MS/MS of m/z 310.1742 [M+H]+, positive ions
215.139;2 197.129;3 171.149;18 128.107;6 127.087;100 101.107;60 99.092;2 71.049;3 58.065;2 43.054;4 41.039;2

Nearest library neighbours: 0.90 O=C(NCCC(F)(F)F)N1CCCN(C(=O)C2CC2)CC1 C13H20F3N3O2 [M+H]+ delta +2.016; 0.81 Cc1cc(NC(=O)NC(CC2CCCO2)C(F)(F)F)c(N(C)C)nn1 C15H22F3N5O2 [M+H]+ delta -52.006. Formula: C13H22F3N3O2. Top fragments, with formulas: 171.149 C9H19N2O+, 127.087 C6H11N2O+, 101.107 C5H13N2+. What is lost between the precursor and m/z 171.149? C4H4F3NO. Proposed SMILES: CC(C)C(=O)N1CCCN(C(=O)NC(C)C(F)(F)F)CC1. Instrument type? Orbitrap ID-X. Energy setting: 30% (normalized).
